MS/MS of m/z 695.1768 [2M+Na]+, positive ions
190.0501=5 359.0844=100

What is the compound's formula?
C16H17FN2O3S
Q: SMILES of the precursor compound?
Cc1ccc(C)c(S(=O)(=O)N(C)c2c(F)cccc2C(N)=O)c1
Instrument:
Bruker timsTOF Pro 2
Which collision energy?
20/40/60 eV combined
CCS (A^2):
248.6
